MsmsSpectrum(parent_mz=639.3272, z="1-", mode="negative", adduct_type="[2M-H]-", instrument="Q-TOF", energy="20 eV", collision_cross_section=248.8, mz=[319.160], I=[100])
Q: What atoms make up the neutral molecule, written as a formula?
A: C16H24N4OS
